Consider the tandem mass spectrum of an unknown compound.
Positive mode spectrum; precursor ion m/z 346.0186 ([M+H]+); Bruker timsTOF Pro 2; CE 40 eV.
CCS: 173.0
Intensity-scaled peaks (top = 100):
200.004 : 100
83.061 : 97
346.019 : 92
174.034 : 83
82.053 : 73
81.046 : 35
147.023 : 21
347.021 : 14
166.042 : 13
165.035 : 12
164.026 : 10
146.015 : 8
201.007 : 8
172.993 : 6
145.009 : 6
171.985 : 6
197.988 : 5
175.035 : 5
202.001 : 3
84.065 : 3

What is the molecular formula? C13H13Cl2N3O2S
Q: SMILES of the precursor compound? Cn1cnc(S(=O)(=O)N2CCc3c(Cl)cc(Cl)cc3C2)c1
